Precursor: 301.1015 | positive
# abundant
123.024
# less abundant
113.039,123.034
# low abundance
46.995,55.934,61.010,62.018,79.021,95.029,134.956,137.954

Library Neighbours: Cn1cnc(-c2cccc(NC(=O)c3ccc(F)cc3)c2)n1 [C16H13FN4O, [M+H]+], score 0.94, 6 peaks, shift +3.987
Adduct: [M+H]+
Candidate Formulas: C13H17FN2O3S (-0.6 ppm), C24H12 (+1.1 ppm), C11H19F2O5P (+1.4 ppm), C16H16N2O2S (+3.2 ppm); 21 CHNOPSFCl formulas within 5 ppm
Formula: C13H17FN2O3S
Fragments: 123.024 C7H4FO+
Smiles: CCS(=O)(=O)NC1CCN(C(=O)c2ccc(F)cc2)C1
Name: N-[1-(4-FLUOROBENZOYL)PYRROLIDIN-3-YL]ETHANE-1-SULFONAMIDE
Instrument: Orbitrap ID-X
Collision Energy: 60% (normalized)
